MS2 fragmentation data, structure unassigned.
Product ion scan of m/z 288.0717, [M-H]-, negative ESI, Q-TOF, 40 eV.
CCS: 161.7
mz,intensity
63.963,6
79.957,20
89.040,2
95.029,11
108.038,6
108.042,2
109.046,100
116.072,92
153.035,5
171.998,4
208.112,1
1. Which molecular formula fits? C12H16FNO4S
2. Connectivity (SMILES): CCCN(CC(=O)O)S(=O)(=O)Cc1cccc(F)c1
3. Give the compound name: 2-[N-propyl(3-fluorophenyl)methanesulfonamido]acetic acid
